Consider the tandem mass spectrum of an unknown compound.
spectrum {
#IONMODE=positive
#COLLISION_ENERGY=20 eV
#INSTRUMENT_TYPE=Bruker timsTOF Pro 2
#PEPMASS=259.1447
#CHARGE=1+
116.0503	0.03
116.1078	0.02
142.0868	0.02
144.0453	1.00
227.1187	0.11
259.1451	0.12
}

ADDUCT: [M+H]+
FORMULA: C15H18N2O2
SMILES: COCC1CCCN1C(=O)c1cccc2cc[nH]c12
